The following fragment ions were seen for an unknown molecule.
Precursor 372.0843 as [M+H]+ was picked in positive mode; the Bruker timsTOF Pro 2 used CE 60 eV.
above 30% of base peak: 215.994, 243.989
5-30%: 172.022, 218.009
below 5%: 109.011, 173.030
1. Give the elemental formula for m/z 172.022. C10H6NS+
2. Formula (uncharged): C18H17N3O2S2
3. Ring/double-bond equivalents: 12
4. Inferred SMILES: CC1(C)C(=O)NCCN1C(=O)c1ccc(-c2nc3ccccc3s2)s1
